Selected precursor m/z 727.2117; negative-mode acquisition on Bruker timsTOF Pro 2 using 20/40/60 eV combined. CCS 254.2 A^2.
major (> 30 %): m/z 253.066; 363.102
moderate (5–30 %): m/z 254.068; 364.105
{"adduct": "[2M-H]-", "formula": "C17H20N2O5S", "fragments": "363.102 C17H19N2O5S-"}
